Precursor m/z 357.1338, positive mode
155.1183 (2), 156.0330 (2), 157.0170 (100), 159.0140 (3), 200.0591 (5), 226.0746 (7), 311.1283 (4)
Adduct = [M+H]+
Formula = C15H21ClN4O4
Precursor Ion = C15H22ClN4O4+
Fragments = 311.1283 C14H20ClN4O2+; 226.0746 C10H13ClN3O+; 200.0591 C8H11ClN3O+; 157.0170 C6H6ClN2O+
Neutral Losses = CH2O2 (formic acid (or H2O + CO)) to 311.1283
Groups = carboxylic acid; amide; tertiary amine; piperazine; pyrazole; aryl chloride
Name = 3-[4-(4-chloro-1,5-dimethyl-1H-pyrazole-3-carbonyl)piperazin-1-yl]oxolane-3-carboxylic acid
Smiles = Cc1c(Cl)c(C(=O)N2CCN(C3(C(=O)O)CCOC3)CC2)nn1C
Instrument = Bruker timsTOF Pro 2
Collision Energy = 40 eV
